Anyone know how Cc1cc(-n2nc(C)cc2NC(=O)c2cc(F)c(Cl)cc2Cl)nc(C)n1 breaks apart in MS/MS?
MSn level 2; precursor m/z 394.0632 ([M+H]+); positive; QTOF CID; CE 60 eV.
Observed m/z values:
strong (>30%): 162.9521 [C6H2Cl2F+] 163.0987 190.9470 [C7H2Cl2FO+]
medium (5-30%): 81.0449 [C4H5N2+] 82.0526 [C4H6N2+] 108.0686 121.0766 122.0720 135.0921 138.0905 160.0875 162.1007 189.9634 [C7H3Cl2FN+] 202.1098 270.0001 [C11H7Cl2FN3+]
